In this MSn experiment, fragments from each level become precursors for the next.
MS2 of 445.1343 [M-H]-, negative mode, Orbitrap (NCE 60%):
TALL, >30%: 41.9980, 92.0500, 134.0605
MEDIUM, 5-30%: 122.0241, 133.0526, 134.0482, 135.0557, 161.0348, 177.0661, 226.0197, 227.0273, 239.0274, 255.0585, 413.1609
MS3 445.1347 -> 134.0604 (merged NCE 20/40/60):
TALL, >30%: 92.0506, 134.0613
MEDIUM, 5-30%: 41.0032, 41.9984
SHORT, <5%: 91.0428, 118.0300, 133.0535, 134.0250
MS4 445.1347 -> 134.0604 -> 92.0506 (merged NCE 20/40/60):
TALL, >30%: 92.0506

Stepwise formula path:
C24H21N4O3S- -(C16H13N3O2S)-> C8H8NO- -(C2H2O)-> C6H6N-
1. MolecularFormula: C24H22N4O3S
2. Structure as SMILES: CCN1C(=O)c2cccnc2Sc2cc(CNC(=O)c3ccc(NC(C)=O)cc3)ccc21
3. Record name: 4-ACETAMIDO-N-[(6-ETHYL-5-OXO-5,6-DIHYDROPYRIDO[2,3-B][1,5]BENZOTHIAZEPIN-9-YL)METHYL]BENZAMIDE
